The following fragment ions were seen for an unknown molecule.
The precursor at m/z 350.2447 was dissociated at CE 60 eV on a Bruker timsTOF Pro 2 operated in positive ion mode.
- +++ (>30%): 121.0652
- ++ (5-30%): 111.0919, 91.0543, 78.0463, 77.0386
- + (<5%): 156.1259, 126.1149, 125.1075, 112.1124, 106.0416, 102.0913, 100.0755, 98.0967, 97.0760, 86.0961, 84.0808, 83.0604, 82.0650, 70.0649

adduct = [M+H]+
formula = C19H31N3O3
smiles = CCC1CN(CC(=O)NCc2ccc(OC)cc2)CCN1CC(C)O
